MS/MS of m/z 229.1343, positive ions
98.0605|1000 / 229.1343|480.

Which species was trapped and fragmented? [M+H-NH3]+. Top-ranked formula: C14H19N3O. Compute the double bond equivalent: 7. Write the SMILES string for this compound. c1cccc2c1CC(NC(=O)N1CCCC1)C2N. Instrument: Bruker timsTOF Pro 2. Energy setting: 20/40/60 eV combined. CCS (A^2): 159.5.
